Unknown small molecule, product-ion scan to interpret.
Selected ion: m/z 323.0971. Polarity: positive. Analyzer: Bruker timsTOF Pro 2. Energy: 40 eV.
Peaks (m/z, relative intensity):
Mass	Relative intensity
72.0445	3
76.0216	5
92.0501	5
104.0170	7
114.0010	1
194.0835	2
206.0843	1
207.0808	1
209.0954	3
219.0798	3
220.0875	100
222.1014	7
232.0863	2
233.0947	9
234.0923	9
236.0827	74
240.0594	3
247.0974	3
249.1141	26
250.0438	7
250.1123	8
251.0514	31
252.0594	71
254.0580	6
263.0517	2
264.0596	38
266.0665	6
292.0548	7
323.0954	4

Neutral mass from [M+H]+: 323.0971 - 1.0073 = 322.0898 Da.
Elemental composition C17H14N4OS (+3.1 ppm, RDBE 13), picked from 73 formulas within 10 ppm.
Here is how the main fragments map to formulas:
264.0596 C15H10N3S+, loss of C2H5NO
252.0594 C14H10N3S+, loss of C3H5NO
250.0438 C14H8N3S+, loss of C3H7NO
220.0875 C14H10N3+, loss of C3H5NOS
104.0170 C3H6NOS+, loss of C14H9N3
Each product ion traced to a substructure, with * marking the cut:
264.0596 *CSc1nc2ccccc2c2nc3ccccc3n12
252.0594 *Sc1nc2ccccc2c2nc3ccccc3n12
250.0438 *Sc1nc2ccccc2c2nc3ccccc3n12
220.0875 *c1nc2ccccc2c2nc3ccccc3n12
The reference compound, c1cccc2nc3c4ccccc4nc(SCC(=O)NC)n3c12, has the formula C17H14N4OS.
